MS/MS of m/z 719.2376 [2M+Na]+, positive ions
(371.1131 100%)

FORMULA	C18H21ClN2O3
FRAGMENTS	371.1131 C18H21ClN2NaO3+
INSTRUMENT	Bruker timsTOF Pro 2
COLLISION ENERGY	20 eV
CCS	266.3
